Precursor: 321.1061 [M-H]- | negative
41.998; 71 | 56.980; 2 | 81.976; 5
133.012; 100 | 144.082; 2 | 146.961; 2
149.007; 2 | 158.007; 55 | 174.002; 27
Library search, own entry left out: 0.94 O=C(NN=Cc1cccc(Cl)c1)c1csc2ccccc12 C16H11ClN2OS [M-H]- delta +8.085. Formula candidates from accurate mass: C11H22N4O3S2 (+0.1 ppm), C8H18ClF3N6O2 (+0.6 ppm), C19H18N2OS (-1.9 ppm); 29 CHNOPSFCl formulas within 5 ppm. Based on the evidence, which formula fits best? C19H18N2OS. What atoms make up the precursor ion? C19H17N2OS-. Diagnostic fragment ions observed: 41.998 = cyanate. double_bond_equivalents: 12. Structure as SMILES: N(N=Cc1c(C)cc(C)cc1C)C(=O)c1csc2ccccc12. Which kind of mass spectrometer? Orbitrap ID-X. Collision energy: NCE 60.
